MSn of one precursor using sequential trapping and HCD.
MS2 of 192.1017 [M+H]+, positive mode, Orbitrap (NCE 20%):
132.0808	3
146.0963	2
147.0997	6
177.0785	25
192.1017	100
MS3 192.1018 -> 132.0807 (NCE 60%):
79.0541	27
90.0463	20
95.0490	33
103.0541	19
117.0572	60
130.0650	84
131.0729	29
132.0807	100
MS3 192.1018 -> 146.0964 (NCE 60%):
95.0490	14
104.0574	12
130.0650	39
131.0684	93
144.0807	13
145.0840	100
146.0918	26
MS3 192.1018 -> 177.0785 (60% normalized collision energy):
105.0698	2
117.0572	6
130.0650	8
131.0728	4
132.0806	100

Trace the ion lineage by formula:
C11H14NO2+ -(C2H4O2)-> C9H10N+
C11H14NO2+ -(CH2O2)-> C10H12N+
C11H14NO2+ -(CH3)-> C10H11NO2+
Q: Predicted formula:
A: C11H13NO2
Q: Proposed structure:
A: CN1CCc2cc(CC(=O)O)ccc21
Q: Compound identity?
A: 2-(1-methyl-2,3-dihydro-1H-indol-5-yl)acetic acid
